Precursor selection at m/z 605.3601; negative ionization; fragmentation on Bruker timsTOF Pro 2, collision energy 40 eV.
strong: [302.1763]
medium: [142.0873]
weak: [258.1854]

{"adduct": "[2M-H]-", "neutral_mass": "303.1834", "formula": "C18H25NO3", "smiles": "Cc1ccccc1C(C)CC(=O)N1CCC(CC(=O)O)CC1"}
